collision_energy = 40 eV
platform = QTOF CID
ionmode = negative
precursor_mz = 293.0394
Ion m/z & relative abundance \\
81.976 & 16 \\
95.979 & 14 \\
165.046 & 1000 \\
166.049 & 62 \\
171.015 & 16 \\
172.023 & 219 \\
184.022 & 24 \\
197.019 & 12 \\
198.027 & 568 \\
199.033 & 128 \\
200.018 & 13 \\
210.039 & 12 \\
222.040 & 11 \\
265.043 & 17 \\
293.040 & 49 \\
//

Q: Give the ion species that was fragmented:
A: [M-H]-
Q: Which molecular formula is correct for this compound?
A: C16H10N2O2S
Q: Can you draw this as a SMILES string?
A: N#Cc1cc(-c2ccccc2)sc1NC(=O)c1ccoc1
